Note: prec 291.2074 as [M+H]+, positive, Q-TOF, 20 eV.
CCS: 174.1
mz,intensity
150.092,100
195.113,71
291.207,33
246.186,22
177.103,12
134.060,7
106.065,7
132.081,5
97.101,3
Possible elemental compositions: C14H27FN2O3 (-1.5 ppm), C17H26N2O2 (+2.4 ppm), C15H31O3P (-3.3 ppm), C16H31ClO2 (-3.9 ppm); 8 CHNOPSFCl formulas within 10 ppm
Identify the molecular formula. C17H26N2O2
Fragment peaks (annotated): 246.186 C16H24NO+; 195.113 C10H15N2O2+; 177.103 C10H13N2O+; 150.092 C9H12NO+; 134.060 C8H8NO+; 132.081 C9H10N+; 106.065 C7H8N+; 97.101 C7H13+
IHD? 6
Can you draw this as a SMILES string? C1CCCCC(OCCNC(C(N)=O)c2ccccc2)C1
